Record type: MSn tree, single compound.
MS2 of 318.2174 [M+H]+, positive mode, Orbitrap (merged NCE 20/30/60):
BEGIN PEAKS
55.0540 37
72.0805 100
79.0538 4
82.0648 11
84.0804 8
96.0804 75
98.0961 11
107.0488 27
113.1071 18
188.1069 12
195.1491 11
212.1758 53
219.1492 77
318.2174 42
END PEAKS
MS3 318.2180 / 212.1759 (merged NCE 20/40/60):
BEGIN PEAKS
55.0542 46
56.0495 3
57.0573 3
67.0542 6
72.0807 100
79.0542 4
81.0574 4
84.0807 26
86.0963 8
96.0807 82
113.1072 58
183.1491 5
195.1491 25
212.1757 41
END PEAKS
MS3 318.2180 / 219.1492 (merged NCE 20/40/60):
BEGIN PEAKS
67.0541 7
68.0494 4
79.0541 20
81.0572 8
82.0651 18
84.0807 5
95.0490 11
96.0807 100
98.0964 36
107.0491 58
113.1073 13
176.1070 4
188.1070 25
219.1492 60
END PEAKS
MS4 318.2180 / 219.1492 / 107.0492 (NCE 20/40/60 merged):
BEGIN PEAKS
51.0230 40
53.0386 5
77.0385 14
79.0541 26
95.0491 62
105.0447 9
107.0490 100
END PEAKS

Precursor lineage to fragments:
C18H28N3O2+, minus C7H6O gives C11H22N3O+
C18H28N3O2+, minus C5H9NO gives C13H19N2O+, minus C6H12N2 gives C7H7O+
MolecularFormula:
C18H27N3O2
Compound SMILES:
CC(C)C(N)C(=O)N1CCC2(CC1)CNCc1ccccc1O2
